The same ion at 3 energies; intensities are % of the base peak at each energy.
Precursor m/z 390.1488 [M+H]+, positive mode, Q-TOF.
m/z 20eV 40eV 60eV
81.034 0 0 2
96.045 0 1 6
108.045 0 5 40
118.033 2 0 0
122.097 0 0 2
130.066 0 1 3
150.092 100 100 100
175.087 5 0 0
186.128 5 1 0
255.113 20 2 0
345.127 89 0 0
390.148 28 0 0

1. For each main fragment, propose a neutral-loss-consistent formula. 345.127 C18H21N2O3S+; 255.113 C15H15N2O2+; 150.092 C9H12NO+; 108.045 C6H6NO+
2. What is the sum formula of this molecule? C19H23N3O4S
3. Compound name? 2-{[5-(pyrrolidine-1-sulfonyl)furan-2-yl]methyl}-1,2,3,4-tetrahydroisoquinoline-3-carboxamide
4. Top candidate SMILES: NC(=O)C1Cc2ccccc2CN1Cc1ccc(S(=O)(=O)N2CCCC2)o1
